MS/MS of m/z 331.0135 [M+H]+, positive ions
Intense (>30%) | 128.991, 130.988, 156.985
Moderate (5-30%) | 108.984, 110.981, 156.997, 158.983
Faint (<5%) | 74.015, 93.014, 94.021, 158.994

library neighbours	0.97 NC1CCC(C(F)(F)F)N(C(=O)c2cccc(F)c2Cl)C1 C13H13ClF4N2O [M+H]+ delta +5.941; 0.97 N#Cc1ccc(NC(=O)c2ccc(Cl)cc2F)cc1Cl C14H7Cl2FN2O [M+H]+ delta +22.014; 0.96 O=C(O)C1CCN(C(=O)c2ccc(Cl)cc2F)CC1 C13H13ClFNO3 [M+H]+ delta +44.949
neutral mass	330.0053
formula	C10H10ClF3N2O3S
groups	amide, sulfonamide, benzene ring, aryl fluoride, aryl chloride
smiles	C(CNS(=O)(=O)C(F)F)NC(=O)c1cccc(F)c1Cl
instrument	Bruker timsTOF Pro 2
collision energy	60 eV
ccs	162.6
